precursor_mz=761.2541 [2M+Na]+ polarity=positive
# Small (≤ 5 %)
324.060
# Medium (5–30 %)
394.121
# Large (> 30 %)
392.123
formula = C17H21F2N3O2S
instrument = Bruker timsTOF Pro 2
collision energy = stepped 20/40/60 eV
ccs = 261.9
